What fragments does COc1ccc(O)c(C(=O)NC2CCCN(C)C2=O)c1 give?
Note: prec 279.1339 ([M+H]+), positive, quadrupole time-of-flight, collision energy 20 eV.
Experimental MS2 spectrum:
[84.081, 4%] <C5H10N+>|[129.103, 100%] <C6H13N2O+>|[151.040, 16%] <C8H7O3+>|[261.124, 6%] <C14H17N2O3+>|[279.135, 17%] <C14H19N2O4+>
CCS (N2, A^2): 162.4
